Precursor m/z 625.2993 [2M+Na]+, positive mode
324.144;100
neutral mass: 301.1539
formula: C15H19N5O2
fragments: 324.144 C15H19N5NaO2+
instrument: Bruker timsTOF Pro 2
collision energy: stepped 20/40/60 eV
ccs: 249.4
